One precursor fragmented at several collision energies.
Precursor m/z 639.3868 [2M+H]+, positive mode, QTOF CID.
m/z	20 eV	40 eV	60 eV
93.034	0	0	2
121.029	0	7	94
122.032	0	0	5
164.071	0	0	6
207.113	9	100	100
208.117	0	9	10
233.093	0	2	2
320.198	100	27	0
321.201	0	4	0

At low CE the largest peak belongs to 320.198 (C17H26N3O3+); by high CE, 207.113 (C11H15N2O2+) is largest.
Fragment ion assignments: 320.198 C17H26N3O3+; 207.113 C11H15N2O2+; 121.029 C7H5O2+. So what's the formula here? C17H25N3O3. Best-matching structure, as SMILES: CC(C)(C)CNC(=O)N1CCN(C(=O)c2cccc(O)c2)CC1.
